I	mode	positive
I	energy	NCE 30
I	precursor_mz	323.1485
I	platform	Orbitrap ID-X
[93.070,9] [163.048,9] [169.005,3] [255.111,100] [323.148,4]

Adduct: [M+H]+
Formula: C16H17F3N4
Fragments: 255.111 C13H14F3N2+; 163.048 C6H6F3N2+; 93.070 C7H9+
Smiles: FC(F)(F)c1ccnc(N2C3CCC2CC(n2cccn2)C3)c1
